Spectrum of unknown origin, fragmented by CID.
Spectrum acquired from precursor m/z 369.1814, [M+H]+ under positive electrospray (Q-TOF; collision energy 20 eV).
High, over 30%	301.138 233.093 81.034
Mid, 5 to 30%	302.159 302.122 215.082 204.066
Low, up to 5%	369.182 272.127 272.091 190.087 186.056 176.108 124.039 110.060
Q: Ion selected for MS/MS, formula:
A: C21H25N2O4+
Q: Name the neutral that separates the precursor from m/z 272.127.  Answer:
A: C5H7NO
Q: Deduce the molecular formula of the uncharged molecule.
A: C21H24N2O4
Q: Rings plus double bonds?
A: 11
Q: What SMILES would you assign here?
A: O=C(Nc1ccccc1OC1CCCC1)C1CC(=O)N(Cc2ccco2)C1
